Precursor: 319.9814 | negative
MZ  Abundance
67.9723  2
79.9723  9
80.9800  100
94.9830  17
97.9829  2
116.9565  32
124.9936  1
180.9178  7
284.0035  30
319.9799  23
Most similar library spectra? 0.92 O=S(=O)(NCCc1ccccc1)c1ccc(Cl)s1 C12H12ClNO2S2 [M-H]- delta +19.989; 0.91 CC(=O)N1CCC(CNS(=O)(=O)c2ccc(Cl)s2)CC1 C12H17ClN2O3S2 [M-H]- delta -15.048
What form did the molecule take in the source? [M-H]-
Monoisotopic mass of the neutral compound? 320.9896
Predicted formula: C11H12ClNO4S2
Rings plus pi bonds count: 6
What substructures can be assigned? methoxy, sulfonamide, furan, thiophene, aryl chloride
Which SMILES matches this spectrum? COC(CNS(=O)(=O)c1ccc(Cl)s1)c1ccco1
MS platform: Orbitrap ID-X, MSn scans merged into one pseudo-MS2
Collision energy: merged NCE 20/30/40/60
